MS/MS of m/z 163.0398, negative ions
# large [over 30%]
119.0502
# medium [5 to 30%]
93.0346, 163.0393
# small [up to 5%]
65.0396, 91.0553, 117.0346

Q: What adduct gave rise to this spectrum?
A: [M-H]-
Q: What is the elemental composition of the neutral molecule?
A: C9H8O3
Q: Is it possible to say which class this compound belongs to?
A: Hydroxycinnamic acids and derivatives
Q: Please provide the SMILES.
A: O=C(O)C=Cc1ccc(O)cc1
Q: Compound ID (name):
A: p-coumaric acid
Q: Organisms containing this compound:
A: Olea europaea, Vitis vinifera and 294 more
Q: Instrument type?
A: Orbitrap ID-X, MSn scans merged into one pseudo-MS2
Q: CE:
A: merged NCE 20/30/40/60
